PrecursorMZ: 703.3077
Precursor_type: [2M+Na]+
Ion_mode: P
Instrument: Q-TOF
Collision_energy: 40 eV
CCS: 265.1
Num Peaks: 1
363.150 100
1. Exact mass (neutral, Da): 340.1598
2. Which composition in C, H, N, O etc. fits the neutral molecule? C17H22F2N2O3
